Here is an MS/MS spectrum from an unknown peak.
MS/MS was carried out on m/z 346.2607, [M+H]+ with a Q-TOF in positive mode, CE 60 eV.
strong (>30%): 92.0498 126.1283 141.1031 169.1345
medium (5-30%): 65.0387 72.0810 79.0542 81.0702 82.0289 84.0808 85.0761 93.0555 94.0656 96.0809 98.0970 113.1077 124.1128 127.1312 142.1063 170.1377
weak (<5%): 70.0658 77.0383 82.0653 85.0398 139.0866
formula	C19H31N5O
name	N-[(1-ethylpiperidin-2-yl)methyl]-4-[(pyridin-3-yl)methyl]piperazine-1-carboxamide
smiles	C(NC(=O)N1CCN(Cc2cccnc2)CC1)C1CCCCN1CC
